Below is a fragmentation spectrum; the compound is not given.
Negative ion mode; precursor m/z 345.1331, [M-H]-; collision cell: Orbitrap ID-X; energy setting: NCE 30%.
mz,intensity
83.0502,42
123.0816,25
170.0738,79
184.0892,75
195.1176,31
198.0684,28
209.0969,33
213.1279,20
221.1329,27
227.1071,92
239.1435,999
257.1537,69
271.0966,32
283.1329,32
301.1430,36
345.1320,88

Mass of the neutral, [M-H]- basis: 345.1331 + 1.0073 = 346.1404 Da
The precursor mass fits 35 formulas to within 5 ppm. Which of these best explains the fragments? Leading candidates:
C20H23FO2S +0.3 ppm, 98%
C13H23N4O5P -0.7 ppm, 100%
C12H19FN6O5 +0.8 ppm, 100%
C19H22O6 -3.6 ppm, 100%
Rather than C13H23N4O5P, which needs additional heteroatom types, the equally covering C19H22O6 is selected (-3.6 ppm, RDBE 9).
Peak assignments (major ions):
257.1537 C17H21O2-, loss of C2O4
239.1435 C17H19O-, loss of C2H2O5
227.1071 C15H15O2-, loss of C4H6O4
184.0892 C13H12O-, loss of C6H9O5
170.0738 C12H10O-, loss of C7H11O5
Result: Gibberellin A30 | C19H22O6 | C=C1CC23CC1C(O)CC2C12C=CC(O)C(C)(C(=O)O1)C2C3C(=O)O
Biosynthetic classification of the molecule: Terpenoids / Diterpenoids
It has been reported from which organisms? Prunus persica, Prunus cerasus and others
